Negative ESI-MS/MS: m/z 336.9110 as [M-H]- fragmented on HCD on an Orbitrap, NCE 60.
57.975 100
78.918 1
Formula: C12H7BrN2OS2
Smiles: O=c1[nH]c(=S)[nH]c2scc(-c3ccc(Br)cc3)c12
